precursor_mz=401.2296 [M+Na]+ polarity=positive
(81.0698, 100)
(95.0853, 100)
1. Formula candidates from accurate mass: C20H36F2O2S (-0.1 ppm), C22H34O5 (-0.6 ppm), C23H38S2 (-2.9 ppm), C13H28F2N10O (-3.1 ppm), C19H35FO6 (-3.7 ppm); 15 CHNOPSFCl formulas within 5 ppm
2. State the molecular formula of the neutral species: C22H34O5
3. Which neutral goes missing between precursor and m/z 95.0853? C15H23NaO5
4. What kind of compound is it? Prenol lipids / Diterpenoids
5. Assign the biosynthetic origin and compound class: Terpenoids / Diterpenoids
6. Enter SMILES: CC(=O)OCC1=CCC2C(C)(C)CCCC2(C)C12CCC(C)(CC(=O)O)O2
7. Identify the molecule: 17-Acetoxygrindelic acid
8. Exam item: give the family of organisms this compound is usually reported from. Asteraceae
9. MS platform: Orbitrap ID-X
10. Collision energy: NCE 60%
